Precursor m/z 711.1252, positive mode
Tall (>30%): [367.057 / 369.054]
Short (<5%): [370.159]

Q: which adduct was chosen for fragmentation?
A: [2M+Na]+
Q: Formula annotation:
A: C16H13ClN4O3
Q: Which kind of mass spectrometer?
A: Bruker timsTOF Pro 2
Q: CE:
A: 20/40/60 eV combined
Q: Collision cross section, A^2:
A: 279.8
